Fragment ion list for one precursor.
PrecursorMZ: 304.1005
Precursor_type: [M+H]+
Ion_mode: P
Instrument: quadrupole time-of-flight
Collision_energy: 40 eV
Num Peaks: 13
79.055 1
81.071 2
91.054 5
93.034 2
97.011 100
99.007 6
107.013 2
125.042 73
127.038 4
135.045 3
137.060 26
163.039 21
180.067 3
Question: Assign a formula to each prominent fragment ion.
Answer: 137.060 C8H9O2+; 125.042 C7H9S+; 97.011 C5H5S+
Question: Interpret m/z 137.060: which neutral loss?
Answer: C8H9NOS
Question: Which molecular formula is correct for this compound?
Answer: C16H17NO3S
Question: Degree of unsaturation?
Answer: 9
Question: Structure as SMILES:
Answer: CCC(NC(=O)c1ccc2c(c1)OCCO2)c1cccs1
Question: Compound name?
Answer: N-[1-(thiophen-2-yl)propyl]-2,3-dihydro-1,4-benzodioxine-6-carboxamide
